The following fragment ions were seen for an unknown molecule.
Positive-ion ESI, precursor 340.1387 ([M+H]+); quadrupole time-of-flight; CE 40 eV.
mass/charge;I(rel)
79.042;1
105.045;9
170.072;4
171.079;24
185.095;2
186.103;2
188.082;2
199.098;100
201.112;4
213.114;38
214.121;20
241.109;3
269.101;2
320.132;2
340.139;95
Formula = C15H16F3N5O
Smiles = Cc1cc(N(C)CC(=O)NCC(F)(F)F)nc(-c2ccncc2)n1
